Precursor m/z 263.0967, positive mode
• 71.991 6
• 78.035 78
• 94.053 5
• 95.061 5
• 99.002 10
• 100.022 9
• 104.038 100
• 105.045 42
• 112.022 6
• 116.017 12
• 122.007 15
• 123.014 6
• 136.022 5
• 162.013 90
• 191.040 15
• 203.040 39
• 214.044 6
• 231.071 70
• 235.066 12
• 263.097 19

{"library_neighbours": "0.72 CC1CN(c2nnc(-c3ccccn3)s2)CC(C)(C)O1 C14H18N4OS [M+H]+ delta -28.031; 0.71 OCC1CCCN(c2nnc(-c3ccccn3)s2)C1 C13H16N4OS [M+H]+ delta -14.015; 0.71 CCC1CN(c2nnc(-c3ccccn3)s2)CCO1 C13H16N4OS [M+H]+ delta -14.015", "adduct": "[M+H]+", "formula": "C12H14N4OS", "fragments": "231.071 C11H11N4S+; 203.040 C9H7N4S+; 191.040 C8H7N4S+; 162.013 C7H4N3S+; 78.035 C5H4N+", "smiles": "n1ccccc1-c1nnc(N2CCC(OC)C2)s1", "name": "2-{5-[(3R)-3-methoxypyrrolidin-1-yl]-1,3,4-thiadiazol-2-yl}pyridine", "instrument": "Bruker timsTOF Pro 2", "collision_energy": "40 eV", "ccs": "155.3"}
